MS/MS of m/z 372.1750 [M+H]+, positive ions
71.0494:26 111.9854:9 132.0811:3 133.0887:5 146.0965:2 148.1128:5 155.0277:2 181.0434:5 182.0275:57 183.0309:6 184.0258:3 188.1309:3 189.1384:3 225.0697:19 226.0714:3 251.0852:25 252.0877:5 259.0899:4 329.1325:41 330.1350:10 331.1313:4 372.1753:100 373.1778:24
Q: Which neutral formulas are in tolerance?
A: C20H25N3O2S (+2.6 ppm), C13H30N3O5PS (+9.0 ppm), C16H21N9S (+9.9 ppm); 69 CHNOPSFCl formulas within 10 ppm
Q: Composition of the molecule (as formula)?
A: C20H25N3O2S
Q: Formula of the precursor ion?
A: C20H26N3O2S+
Q: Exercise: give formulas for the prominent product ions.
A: 329.1325 C18H21N2O2S+; 182.0275 C8H8NO2S+; 181.0434 C8H9N2OS+; 111.9854 C4H2NOS+; 71.0494 C4H7O+
Q: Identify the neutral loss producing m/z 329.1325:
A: C2H5N
Q: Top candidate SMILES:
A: Cc1cccc(N2CCN(C(=O)c3csc(C4CCCO4)n3)CC2)c1C
Q: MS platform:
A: Bruker timsTOF Pro 2
Q: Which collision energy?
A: stepped 20/40/60 eV
Q: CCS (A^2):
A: 194.1
